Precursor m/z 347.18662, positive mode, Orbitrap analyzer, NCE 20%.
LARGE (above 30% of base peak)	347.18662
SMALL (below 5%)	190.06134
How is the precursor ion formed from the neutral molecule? [M+H]+
Uncharged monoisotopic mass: 346.1794
Formulas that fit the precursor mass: C21H22N4O (-0.1 ppm), C13H23F5N4O (+0.4 ppm), C14H28F2O7 (-2.8 ppm), C18H23FN4O2 (-3.4 ppm), C10H24F2N6O5 (+5.0 ppm); 24 CHNOPSFCl formulas within 5 ppm
Candidate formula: C21H22N4O
